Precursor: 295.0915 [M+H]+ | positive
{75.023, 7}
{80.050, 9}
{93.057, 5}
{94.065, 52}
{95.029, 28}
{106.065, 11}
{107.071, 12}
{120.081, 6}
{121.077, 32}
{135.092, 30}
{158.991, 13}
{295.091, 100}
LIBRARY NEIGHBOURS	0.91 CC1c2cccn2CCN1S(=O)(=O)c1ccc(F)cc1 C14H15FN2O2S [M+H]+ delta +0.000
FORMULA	C14H15FN2O2S
SMILES	CC1c2cccn2CCN1S(=O)(=O)c1ccccc1F
INSTRUMENT	Bruker timsTOF Pro 2
COLLISION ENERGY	20/40/60 eV combined
CCS	160.0
